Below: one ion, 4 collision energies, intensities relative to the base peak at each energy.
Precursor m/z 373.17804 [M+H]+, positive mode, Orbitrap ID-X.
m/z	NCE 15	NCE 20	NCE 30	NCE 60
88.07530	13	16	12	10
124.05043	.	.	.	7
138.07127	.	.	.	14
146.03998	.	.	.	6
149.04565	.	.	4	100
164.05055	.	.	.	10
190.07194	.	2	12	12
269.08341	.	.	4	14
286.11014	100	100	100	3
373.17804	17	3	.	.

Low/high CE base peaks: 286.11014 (C14H13FN5O+) / 149.04565 (C6H5N4O+).
{"fragments": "286.11014 C14H13FN5O+; 269.08341 C14H10FN4O+; 190.07194 C8H8N5O+; 164.05055 C9H7FNO+; 149.04565 C6H5N4O+; 138.07127 C8H9FN+; 88.07530 C4H10NO+", "formula": "C18H21FN6O2", "smiles": "Cn1ncc2c(=O)[nH]c(NCC(c3ccc(F)cc3)N3CCOCC3)nc21"}
